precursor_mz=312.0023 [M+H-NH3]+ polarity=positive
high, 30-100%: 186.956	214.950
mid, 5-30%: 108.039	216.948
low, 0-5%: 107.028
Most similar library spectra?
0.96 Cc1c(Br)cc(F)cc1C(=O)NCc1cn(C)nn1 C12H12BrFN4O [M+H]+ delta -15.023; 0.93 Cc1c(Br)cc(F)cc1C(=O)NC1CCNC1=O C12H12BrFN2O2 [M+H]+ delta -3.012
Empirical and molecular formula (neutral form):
C13H14BrFN2O2
Compute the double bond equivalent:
7
Best-matching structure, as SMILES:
Cc1c(Br)cc(F)cc1C(=O)NC1(C(N)=O)CCC1
Which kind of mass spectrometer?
Bruker timsTOF Pro 2
Energy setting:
40 eV
CCS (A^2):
161.9
